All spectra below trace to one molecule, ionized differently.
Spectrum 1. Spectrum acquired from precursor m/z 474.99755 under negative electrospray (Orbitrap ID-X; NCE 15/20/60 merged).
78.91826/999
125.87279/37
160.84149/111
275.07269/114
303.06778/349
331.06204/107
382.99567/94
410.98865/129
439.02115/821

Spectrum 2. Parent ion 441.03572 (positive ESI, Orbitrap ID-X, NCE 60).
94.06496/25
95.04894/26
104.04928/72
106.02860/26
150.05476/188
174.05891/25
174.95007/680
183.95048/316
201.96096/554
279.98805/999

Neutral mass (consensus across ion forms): 440.0281 from 474.99755 as [M+Cl]-, 440.0284 from 441.03572 as [M+H]+
formula	C20H14BrFN4O2
fragments	from the [M+H]+ precursor, 150.05476 C8H8NO2+, 104.04928 C7H6N+
smiles	Fc1ccc(-c2nc3cnc(Br)cn3c2Nc2ccc3c(c2)OCCO3)cc1
